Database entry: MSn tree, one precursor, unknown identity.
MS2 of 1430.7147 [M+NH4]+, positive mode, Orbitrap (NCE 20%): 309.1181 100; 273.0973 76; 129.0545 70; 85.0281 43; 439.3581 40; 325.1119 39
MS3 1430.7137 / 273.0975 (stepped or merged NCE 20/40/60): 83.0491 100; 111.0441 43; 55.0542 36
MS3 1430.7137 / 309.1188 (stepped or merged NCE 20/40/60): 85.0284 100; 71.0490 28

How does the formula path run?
C66H112NO32+, minus C54H95NO25 gives C12H17O7+
C66H112NO32+, minus C54H91NO23 gives C12H21O9+
Suggest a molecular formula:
C66H108O32
What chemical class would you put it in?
Prenol lipids / Terpene glycosides
Can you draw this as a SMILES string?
CC1OC(OC2C(CO)OC(OCC3OC(OC(=O)C45CCC(C)(C)CC4C4=CCC6C7(C)CCC(OC8OC(CO)C(O)C(OC9OC(CO)C(O)C(O)C9O)C8O)C(C)(C)C7CCC6(C)C4(C)CC5)C(O)C(O)C3O)C(O)C2O)C(O)C(O)C1OC1OC(CO)C(O)C(O)C1O
